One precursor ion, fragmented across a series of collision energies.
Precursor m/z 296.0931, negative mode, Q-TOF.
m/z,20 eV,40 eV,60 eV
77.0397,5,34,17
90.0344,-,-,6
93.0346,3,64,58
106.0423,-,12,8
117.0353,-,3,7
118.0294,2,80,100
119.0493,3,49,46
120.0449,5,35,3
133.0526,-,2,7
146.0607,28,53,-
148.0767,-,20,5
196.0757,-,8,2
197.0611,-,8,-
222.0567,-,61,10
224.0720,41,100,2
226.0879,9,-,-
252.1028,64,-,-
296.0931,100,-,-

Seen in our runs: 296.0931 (C17H14NO4-) tops the low-energy scan, 118.0294 (C7H4NO-) tops the high-energy scan.
Give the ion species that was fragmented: [M-H]-
Major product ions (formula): 252.1028 C16H14NO2-; 224.0720 C14H10NO2-; 222.0567 C14H8NO2-; 148.0767 C9H10NO-; 146.0607 C9H8NO-; 120.0449 C7H6NO-; 119.0493 C8H7O-; 118.0294 C7H4NO-
Formula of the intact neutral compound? C17H15NO4
Give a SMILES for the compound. c1(C(=O)O)cccc(C(=O)N2CCOc3ccccc3C2)c1
